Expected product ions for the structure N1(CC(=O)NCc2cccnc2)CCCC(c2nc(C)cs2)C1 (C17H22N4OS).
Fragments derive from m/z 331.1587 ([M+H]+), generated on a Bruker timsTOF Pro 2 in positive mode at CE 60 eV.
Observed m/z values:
195.096 56
166.069 51
152.053 189
151.045 41
150.038 65
138.037 35
137.030 93
126.038 999
121.077 65
112.022 93
100.022 29
96.081 247
94.065 33
93.057 38
92.050 129
73.012 48
CCS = 178.3
